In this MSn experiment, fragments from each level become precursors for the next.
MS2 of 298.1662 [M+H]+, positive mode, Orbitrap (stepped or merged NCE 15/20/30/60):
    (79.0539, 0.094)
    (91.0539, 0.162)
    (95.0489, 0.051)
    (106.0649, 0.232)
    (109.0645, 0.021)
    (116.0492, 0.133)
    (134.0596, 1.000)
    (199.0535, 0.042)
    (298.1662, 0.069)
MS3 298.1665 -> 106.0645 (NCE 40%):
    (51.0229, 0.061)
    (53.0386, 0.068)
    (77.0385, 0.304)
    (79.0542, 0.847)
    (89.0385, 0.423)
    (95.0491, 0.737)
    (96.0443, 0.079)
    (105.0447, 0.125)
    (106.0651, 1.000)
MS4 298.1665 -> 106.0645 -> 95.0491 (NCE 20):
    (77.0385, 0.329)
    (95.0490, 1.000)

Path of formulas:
C16H20N5O+ -(C9H12N4O)-> C7H8N+
What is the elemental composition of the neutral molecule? C16H19N5O. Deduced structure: CNc1ccccc1C(=O)N1CCN(c2cnccn2)CC1.
